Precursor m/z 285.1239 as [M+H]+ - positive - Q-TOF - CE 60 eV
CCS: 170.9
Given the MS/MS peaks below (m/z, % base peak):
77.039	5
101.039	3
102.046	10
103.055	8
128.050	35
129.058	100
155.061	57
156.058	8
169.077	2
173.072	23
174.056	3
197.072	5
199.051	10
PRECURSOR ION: C16H17N2O3+
FRAGMENTS: 197.072 C12H9N2O+; 173.072 C10H9N2O+; 155.061 C10H7N2+; 129.058 C9H7N+; 128.050 C9H6N+; 77.039 C6H5+
NEUTRAL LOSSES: C4H8O2 (C4H8O2) to 197.072
FORMULA: C16H16N2O3
SMILES: O=C(NC1CCCC1C(=O)O)c1ccc2ncccc2c1
